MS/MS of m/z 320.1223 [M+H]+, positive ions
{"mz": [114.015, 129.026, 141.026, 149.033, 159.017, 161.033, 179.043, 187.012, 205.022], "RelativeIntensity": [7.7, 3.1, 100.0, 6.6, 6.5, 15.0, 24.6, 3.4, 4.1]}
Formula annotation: C13H16F3N3O3. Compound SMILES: c1[nH]c(=O)c(NC(=O)NCC2CCCOC2)cc1C(F)(F)F. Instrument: Bruker timsTOF Pro 2. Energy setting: 60 eV. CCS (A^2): 165.8.
